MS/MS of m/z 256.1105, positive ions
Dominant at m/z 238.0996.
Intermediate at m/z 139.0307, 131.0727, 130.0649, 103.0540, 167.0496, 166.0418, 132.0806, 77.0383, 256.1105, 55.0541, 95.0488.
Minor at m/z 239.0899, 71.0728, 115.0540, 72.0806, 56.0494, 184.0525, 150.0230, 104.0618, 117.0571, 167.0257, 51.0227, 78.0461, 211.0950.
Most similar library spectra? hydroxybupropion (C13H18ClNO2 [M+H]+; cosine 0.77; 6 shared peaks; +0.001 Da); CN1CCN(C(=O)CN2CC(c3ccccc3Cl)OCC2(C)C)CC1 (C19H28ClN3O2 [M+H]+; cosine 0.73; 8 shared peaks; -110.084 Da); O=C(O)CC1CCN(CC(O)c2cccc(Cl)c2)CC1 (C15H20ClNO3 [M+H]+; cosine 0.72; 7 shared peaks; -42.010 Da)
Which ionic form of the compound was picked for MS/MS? [M+H]+
Molecule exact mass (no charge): 255.1026
Formulas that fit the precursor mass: C9H19FNO4P (-1.4 ppm), C13H18ClNO2 (+2.4 ppm), C9H11F2N7 (-4.6 ppm); 8 CHNOPSFCl formulas within 5 ppm
Q: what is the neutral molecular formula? C13H18ClNO2
Indicative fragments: 77.0383 = phenyl
Structural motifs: alcohol, secondary amine, benzene ring, morpholine, aryl chloride
Name: Radafaxine
SMILES: CC1NC(C)(C)COC1(O)c1cccc(Cl)c1
MS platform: Orbitrap ID-X, MSn scans merged into one pseudo-MS2
Energy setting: merged NCE 15/20/40/60
